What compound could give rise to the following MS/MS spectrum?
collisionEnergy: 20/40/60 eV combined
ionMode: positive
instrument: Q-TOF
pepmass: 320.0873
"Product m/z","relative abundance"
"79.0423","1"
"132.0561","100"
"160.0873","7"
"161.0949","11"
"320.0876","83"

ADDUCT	[M+H]+
FRAGMENTS	160.0873 C9H10N3+, 132.0561 C7H6N3+
FORMULA	C15H14FN3O2S
SMILES	O=S(=O)(c1ccccc1F)N1c2ccncc2N2CCC1C2
NAME	8-(2-fluorobenzenesulfonyl)-1,4,8-triazatricyclo[7.2.1.0,2,7]dodeca-2,4,6-triene
